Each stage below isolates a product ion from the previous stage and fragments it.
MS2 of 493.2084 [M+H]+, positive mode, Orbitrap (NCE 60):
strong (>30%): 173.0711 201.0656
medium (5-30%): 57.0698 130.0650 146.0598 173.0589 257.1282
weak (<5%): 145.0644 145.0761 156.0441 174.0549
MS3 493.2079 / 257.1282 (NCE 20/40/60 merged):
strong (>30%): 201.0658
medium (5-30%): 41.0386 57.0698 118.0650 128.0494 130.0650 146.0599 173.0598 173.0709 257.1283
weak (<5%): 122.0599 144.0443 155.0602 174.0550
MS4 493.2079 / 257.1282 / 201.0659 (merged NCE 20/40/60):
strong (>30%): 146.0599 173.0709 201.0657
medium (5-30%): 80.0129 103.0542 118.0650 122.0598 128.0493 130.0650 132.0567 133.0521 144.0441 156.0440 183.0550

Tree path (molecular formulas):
C26H29N4O6+, minus C11H12N2O4 gives C15H17N2O2+, minus C4H8 gives C11H9N2O2+
Formula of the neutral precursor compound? C26H28N4O6. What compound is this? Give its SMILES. CCCCOc1ccc(-c2ccc(=O)n(Cc3nc(-c4cc(OC)c(OC)c(OC)c4)no3)n2)cc1. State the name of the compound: 6-(4-BUTOXYPHENYL)-2-{[3-(3,4,5-TRIMETHOXYPHENYL)-1,2,4-OXADIAZOL-5-YL]METHYL}-2,3-DIHYDROPYRIDAZIN-3-ONE.
